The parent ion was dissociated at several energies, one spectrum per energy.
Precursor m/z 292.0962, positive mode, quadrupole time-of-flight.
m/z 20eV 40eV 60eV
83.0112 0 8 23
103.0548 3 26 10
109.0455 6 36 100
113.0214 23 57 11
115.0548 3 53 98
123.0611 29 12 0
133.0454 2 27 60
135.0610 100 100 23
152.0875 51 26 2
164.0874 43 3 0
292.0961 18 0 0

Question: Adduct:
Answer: [M+H]+
Question: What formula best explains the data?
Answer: C13H13F4NO2
Question: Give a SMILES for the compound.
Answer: O=C(COCC(F)(F)F)NC1CC1c1cccc(F)c1
Question: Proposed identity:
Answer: N-[2-(3-fluorophenyl)cyclopropyl]-2-(2,2,2-trifluoroethoxy)acetamide
